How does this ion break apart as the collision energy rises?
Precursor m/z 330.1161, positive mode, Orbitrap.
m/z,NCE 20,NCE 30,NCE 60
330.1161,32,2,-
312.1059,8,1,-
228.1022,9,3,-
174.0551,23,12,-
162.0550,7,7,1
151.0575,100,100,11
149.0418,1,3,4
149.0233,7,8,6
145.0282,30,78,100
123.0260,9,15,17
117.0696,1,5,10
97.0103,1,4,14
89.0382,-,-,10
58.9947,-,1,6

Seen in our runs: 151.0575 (C9H11S+) tops the low-energy scan, 145.0282 (C9H5O2+) tops the high-energy scan.
Adduct: [M+H]+
Formula: C18H19NO3S
Smiles: c12ccccc1cc(C(=O)NCCC(CCO)c1cccs1)o2
